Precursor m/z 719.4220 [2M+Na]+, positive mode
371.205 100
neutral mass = 348.2161
formula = C18H28N4O3
rdbe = 7
instrument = Bruker timsTOF Pro 2
collision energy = 60 eV
ccs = 278.4
